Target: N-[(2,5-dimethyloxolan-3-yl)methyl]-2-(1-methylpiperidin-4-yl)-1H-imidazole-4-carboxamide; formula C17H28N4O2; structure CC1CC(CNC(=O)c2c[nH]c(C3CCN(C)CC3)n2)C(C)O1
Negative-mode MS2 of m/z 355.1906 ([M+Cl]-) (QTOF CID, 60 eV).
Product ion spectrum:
strong (>30%): 164.1194 [C9H14N3-]
medium (5-30%): 93.0460 [C5H5N2-] 106.0536 [C6H6N2-] 134.0719 [C7H8N3-] 319.2145 [C17H27N4O2-]
weak (<5%): 133.0769 [C8H9N2-] 162.1044 [C9H12N3-] 207.1257 [C10H15N4O-]
